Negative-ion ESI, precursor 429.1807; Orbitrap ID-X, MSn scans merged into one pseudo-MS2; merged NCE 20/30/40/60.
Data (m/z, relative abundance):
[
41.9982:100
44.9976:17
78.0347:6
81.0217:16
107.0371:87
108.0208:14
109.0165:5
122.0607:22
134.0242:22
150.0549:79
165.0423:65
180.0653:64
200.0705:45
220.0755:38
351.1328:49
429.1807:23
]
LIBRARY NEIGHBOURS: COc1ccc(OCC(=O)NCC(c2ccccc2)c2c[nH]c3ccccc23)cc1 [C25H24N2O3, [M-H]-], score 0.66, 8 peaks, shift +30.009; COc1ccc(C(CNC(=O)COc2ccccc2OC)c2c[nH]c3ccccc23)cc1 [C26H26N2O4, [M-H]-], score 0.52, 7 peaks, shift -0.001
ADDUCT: [M-H]-
FORMULA: C26H26N2O4
FRAGMENTS: 200.0705 C12H10NO2-, 180.0653 C9H10NO3-, 165.0423 C8H7NO3-, 150.0549 C8H8NO2-, 41.9982 CNO-
DIAGNOSTIC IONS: 41.9982 = cyanate
NAME: N-[2-(1H-indol-3-yl)-2-(4-methoxyphenyl)ethyl]-2-(4-methoxyphenoxy)acetamide
SMILES: O=C(COc1ccc(OC)cc1)NCC(c1ccc(OC)cc1)c1c[nH]c2ccccc12
